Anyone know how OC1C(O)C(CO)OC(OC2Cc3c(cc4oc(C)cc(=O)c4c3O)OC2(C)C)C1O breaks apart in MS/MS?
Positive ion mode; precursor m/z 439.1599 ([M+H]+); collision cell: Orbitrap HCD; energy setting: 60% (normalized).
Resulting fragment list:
205.0495:100[C11H9O4+] 259.0963:95[C15H15O4+] 217.0495:40[C12H9O4+] 277.1071:35[C15H17O5+] 241.0858:15[C15H13O3+] 189.0546:14[C11H9O3+] 85.0283:14[C4H5O2+] 244.0731:11[C14H12O4+] 69.0333:10[C4H5O+] 230.0574:9[C13H10O4+] 217.0861:7[C13H13O3+] 177.0546:6[C10H9O3+] 231.1015:5[C14H15O3+] 97.0282:5[C5H5O2+] 193.0495:4[C10H9O4+] 231.0653:4[C13H11O4+] 61.0283:3[C2H5O2+] 57.0334:3[C3H5O+] 43.0178:3[C2H3O+] 81.0334:3[C5H5O+]
